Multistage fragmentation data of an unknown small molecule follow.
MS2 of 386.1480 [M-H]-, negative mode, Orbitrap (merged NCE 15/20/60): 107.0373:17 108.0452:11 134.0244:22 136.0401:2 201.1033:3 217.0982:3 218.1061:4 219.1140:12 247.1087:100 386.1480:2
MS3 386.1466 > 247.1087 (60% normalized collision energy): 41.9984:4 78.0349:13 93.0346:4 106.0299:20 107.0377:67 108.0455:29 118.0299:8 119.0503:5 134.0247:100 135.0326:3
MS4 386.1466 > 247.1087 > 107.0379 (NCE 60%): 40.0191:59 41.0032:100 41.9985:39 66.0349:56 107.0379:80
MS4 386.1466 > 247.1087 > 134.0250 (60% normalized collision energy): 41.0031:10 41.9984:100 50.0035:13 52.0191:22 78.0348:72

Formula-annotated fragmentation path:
C18H20N5O5- -(C5H5N3O2)-> C13H15N2O3- -(C7H10NO2)-> C6H5NO-
C18H20N5O5- -(C5H5N3O2)-> C13H15N2O3- -(C6H11NO)-> C7H4NO2-
Q: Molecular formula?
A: C18H21N5O5
Q: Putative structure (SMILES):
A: Cc1noc(CNC(=O)N2CCC(C(=O)Nc3ccc4c(c3)OCO4)CC2)n1
